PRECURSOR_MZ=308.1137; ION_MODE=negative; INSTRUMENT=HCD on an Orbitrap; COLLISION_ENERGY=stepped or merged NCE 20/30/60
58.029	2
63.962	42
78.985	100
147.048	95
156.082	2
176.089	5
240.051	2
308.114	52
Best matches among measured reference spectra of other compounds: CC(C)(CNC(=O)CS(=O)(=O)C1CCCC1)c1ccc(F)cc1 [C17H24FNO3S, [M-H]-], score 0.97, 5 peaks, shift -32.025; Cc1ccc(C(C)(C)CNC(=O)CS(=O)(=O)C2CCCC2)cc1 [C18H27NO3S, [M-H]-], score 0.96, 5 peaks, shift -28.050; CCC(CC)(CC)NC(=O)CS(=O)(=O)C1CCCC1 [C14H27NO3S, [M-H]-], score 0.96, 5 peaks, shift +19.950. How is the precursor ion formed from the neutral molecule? [M-H]-. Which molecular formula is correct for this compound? C13H21F2NO3S. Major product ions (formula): 176.089 C8H12F2NO-, 147.048 C6H11O2S-, 78.985 CH3O2S-, 63.962 O2S-. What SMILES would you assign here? O=C(CS(=O)(=O)C1CCCC1)NC1CCC(F)(F)CC1.
